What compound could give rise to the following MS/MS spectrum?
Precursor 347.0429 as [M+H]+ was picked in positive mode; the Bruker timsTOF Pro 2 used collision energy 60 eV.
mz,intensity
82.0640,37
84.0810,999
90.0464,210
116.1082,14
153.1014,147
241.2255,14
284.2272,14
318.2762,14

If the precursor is [M+H]+, then M = 347.0429 - 1.0073 = 346.0356 Da.
The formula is C13H19BrN2O2S (+1.6 ppm, RDBE 5).
Going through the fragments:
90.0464 C7H6+, loss of C6H14BrN2O2S
84.0810 C5H10N+, loss of C8H10BrNO2S; tetrahydropyridinium (piperidine type)
82.0640 C5H8N+, loss of C8H12BrNO2S
Annotated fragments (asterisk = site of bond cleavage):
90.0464 *c1ccc(*)c(C)c1
84.0810 *C1CCNCC1
82.0640 *C1CCNCC1
Hit: 4-bromo-N,3-dimethyl-N-(piperidin-4-yl)benzene-1-sulfonamide, C13H19BrN2O2S, Cc1cc(S(=O)(=O)N(C)C2CCNCC2)ccc1Br
